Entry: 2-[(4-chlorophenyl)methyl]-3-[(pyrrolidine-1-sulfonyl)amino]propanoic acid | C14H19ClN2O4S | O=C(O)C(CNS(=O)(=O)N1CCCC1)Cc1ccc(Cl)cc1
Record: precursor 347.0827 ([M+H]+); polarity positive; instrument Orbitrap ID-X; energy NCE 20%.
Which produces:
+++ (> 30 %) at m/z 163.0536 [C5H11N2O2S+] 151.0537 [C4H11N2O2S+].
++ (5–30 %) at m/z 329.0723 [C14H18ClN2O3S+] 179.0261 [C10H8ClO+] 152.0376 134.0271 [C4H8NO2S+] 70.0651 [C4H8N+].
+ (≤ 5 %) at m/z 158.0836 72.0807 [C4H10N+].
